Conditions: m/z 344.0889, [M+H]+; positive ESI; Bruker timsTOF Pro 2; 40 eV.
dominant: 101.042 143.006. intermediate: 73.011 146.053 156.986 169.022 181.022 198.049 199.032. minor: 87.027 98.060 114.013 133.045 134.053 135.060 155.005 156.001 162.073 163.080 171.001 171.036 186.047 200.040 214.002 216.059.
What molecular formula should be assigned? C16H19ClFNO2S
What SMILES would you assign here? C1CC(NC(=O)C2(SC)CCC2)C(c2ccc(Cl)c(F)c2)O1
Compound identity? rac-N-[(2R,3S)-2-(4-chloro-3-fluorophenyl)oxolan-3-yl]-1-(methylsulfanyl)cyclobutane-1-carboxamide
